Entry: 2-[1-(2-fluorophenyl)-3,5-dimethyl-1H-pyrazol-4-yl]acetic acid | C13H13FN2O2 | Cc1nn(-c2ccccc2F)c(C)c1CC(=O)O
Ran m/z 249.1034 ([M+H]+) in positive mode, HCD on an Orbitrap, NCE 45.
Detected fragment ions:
+++, above 30% of base peak: 203.0978. ++, 5-30%: 162.0711, 249.1033, 136.0554, 115.0539. +, below 5%: 148.0553, 142.0648, 183.0915.
